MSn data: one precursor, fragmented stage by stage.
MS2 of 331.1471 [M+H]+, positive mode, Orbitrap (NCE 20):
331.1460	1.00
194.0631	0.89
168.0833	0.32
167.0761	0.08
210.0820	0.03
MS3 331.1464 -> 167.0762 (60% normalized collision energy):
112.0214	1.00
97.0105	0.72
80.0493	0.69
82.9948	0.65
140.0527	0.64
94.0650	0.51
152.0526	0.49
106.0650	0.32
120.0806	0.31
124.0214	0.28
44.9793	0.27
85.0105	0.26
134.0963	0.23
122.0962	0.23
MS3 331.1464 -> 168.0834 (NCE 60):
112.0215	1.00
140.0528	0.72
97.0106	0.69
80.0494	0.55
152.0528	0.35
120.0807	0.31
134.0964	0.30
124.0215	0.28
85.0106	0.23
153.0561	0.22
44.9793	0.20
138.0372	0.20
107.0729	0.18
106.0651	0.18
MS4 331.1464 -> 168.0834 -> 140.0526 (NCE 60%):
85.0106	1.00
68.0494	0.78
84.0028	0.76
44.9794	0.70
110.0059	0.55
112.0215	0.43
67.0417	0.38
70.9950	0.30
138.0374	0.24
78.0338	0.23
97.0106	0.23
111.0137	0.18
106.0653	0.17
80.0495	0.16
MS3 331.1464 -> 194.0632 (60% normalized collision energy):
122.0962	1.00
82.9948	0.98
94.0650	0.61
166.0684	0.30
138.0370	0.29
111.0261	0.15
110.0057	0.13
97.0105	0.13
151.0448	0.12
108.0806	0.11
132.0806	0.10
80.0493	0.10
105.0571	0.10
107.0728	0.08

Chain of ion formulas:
C18H23N2O2S+ -(C9H10NO2)-> C9H13NS+
C18H23N2O2S+ -(C9H9NO2)-> C9H14NS+ -(C2H4)-> C7H10NS+
C18H23N2O2S+ -(C8H11NO)-> C10H12NOS+
Formula: C18H22N2O2S
Smiles: c1ccc(CNC(=O)c2cc3c(s2)N(CC)CCC3)cc1OC
Name: 7-ETHYL-N-[(3-METHOXYPHENYL)METHYL]-4H,5H,6H,7H-THIENO[2,3-B]PYRIDINE-2-CARBOXAMIDE
